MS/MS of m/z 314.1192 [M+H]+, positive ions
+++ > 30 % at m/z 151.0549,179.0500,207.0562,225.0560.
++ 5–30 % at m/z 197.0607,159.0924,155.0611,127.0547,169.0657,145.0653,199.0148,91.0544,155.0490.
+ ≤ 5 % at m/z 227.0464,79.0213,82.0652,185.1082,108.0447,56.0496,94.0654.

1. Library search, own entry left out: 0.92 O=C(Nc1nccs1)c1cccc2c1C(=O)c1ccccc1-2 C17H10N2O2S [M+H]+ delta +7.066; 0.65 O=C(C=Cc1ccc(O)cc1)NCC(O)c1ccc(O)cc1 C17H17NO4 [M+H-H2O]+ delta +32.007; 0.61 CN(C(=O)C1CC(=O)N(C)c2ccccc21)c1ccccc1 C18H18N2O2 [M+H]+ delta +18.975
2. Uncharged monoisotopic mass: 313.1103
3. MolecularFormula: C21H15NO2
4. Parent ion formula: C21H16NO2+
5. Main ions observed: 179.0500 C13H7O+; 151.0549 C12H7+; 91.0544 C7H7+
6. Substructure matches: amide, ketone, benzene ring
7. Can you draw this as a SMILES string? Cc1cccc(NC(=O)c2cccc3c2C(=O)c2ccccc2-3)c1
8. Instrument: Orbitrap ID-X
9. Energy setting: NCE 60
